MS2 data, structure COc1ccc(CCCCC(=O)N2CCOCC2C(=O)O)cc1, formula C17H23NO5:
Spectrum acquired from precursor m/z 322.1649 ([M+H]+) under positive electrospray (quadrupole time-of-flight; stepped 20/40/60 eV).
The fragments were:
ABUNDANT: 147.081 [C10H11O+], 132.066 [C5H10NO3+], 86.061 [C4H8NO+], 191.107 [C12H15O2+]
LESS ABUNDANT: 91.055 [C7H7+], 121.066 [C8H9O+], 115.055 [C9H7+], 117.071 [C9H9+], 107.050 [C7H7O+]
LOW ABUNDANCE: 322.165 [C17H24NO5+], 163.113 [C11H15O+], 131.050 [C9H7O+], 119.086 [C9H11+], 104.063 [C8H8+], 173.097 [C12H13O+], 77.039 [C6H5+]
